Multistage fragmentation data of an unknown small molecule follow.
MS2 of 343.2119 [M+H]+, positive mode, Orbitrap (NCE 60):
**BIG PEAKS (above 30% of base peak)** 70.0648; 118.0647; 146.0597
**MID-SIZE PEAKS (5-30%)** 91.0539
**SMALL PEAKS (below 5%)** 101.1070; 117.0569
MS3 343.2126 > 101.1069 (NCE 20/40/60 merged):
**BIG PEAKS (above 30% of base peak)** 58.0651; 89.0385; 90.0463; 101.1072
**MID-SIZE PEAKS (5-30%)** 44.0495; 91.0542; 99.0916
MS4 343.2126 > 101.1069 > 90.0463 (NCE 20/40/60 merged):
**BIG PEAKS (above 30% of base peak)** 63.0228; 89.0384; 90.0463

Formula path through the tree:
C19H27N4O2+ -(C14H14N2O2)-> C5H13N2+
{"formula": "C19H26N4O2", "smiles": "CN1CCN(C(=O)C2CCCN2C(=O)C2CC2c2ccncc2)CC1"}
